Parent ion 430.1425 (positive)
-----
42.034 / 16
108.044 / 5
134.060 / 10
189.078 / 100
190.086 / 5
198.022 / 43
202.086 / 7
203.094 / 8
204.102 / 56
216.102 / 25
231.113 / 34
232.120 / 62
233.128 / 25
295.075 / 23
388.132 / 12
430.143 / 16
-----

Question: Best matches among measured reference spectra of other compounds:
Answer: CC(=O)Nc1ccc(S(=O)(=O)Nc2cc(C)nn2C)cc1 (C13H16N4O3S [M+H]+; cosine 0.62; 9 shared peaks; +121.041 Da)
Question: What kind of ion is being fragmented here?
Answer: [M+H]+
Question: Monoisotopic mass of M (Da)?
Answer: 429.1358
Question: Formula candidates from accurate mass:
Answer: C21H23N3O5S (-1.4 ppm), C14H26ClFN5O5P (+1.9 ppm), C18H25Cl2F4N3 (-2.2 ppm), C14H28F4NO5PS (-2.3 ppm), C10H24F4N7O3PS (+4.0 ppm); 100 CHNOPSFCl formulas within 5 ppm
Question: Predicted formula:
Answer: C21H23N3O5S
Question: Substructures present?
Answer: amide; lactam; methoxy; sulfonamide; benzene ring; pyrrolidine
Question: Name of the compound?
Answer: N-[4-({5-METHOXY-1-METHYL-2-OXO-1,2-DIHYDROSPIRO[INDOLE-3,3'-PYRROLIDIN]-1'-YL}SULFONYL)PHENYL]ACETAMIDE
Question: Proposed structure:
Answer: O=S(=O)(c1ccc(NC(C)=O)cc1)N1CCC2(C1)C(=O)N(C)c1ccc(OC)cc12
Question: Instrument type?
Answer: Orbitrap ID-X
Question: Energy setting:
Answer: 30% (normalized)
